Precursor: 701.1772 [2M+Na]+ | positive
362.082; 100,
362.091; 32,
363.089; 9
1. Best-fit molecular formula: C14H12F3N5O2
2. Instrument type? Bruker timsTOF Pro 2
3. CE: 20 eV
